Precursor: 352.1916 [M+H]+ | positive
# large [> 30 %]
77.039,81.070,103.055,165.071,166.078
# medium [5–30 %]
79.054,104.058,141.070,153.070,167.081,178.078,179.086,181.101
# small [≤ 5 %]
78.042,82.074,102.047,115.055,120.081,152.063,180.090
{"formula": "C22H25NO3", "fragments": "179.086 C14H11+; 178.078 C14H10+; 166.078 C13H10+; 165.071 C13H9+; 103.055 C8H7+; 81.070 C6H9+; 79.054 C6H7+; 77.039 C6H5+", "smiles": "O=C(O)C1CCC(C(=O)NCC(c2ccccc2)c2ccccc2)CC1", "instrument": "Bruker timsTOF Pro 2", "collision_energy": "60 eV", "ccs": "192.4"}
